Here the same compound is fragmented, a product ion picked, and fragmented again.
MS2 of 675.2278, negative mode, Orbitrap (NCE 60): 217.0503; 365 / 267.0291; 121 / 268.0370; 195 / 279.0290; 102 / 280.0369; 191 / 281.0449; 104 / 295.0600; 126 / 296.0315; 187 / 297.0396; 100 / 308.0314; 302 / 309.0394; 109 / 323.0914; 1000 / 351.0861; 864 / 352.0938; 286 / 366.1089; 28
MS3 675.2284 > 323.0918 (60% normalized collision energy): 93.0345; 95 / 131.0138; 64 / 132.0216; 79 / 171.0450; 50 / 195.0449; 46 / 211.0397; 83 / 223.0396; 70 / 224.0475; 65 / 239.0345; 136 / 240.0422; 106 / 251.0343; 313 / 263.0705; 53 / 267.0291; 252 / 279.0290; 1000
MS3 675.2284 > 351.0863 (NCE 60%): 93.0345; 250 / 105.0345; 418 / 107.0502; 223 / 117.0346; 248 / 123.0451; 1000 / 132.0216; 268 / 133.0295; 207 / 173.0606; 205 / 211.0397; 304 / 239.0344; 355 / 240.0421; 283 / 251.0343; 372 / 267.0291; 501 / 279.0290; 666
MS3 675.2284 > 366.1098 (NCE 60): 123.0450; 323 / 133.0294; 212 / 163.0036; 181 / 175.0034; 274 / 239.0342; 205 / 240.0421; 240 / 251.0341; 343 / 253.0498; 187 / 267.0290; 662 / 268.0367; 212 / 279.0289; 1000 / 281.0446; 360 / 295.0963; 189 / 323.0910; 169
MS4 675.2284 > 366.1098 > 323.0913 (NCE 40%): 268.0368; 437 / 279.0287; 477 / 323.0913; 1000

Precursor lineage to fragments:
C33H39O15- -(C14H24O10)-> C19H15O5-
C33H39O15- -(C13H24O9)-> C20H15O6-
C33H39O15- -(C12H21O9)-> C21H18O6- -(C2H3O)-> C19H15O5-
1. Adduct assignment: [M-H]-
2. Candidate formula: C33H40O15
3. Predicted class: Flavonoid glycosides
4. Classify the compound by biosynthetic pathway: Shikimates and Phenylpropanoids; Flavonoids
5. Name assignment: Sagittatoside A
6. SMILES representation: C1(OC2OC(CO)C(O)C(O)C2O)C(Oc2c(-c3ccc(OC)cc3)oc3c(CC=C(C)C)c(O)cc(O)c3c2=O)OC(C)C(O)C1O
7. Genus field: Epimedium
